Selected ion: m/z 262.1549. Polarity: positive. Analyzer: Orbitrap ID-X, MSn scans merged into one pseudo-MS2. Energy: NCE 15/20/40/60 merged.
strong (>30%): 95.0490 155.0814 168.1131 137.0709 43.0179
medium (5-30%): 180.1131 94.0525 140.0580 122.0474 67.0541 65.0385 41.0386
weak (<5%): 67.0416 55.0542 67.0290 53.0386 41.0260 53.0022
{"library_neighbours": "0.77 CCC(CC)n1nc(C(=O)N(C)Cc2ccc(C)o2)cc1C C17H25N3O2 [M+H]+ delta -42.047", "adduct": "[M+H]+", "candidate_formulas": "C14H19N3O2 (-0.4 ppm), C7H19N9S (-3.0 ppm), C9H19F4N3O (+4.6 ppm), C11H20FN3O3 (-4.8 ppm); 5 CHNOPSFCl formulas within 5 ppm", "formula": "C14H19N3O2", "fragments": "168.1131 C8H14N3O+, 137.0709 C7H9N2O+, 95.0490 C6H7O+", "smiles": "Cc1ccc(CN(C)C(=O)c2cc(C(C)C)[nH]n2)o1"}
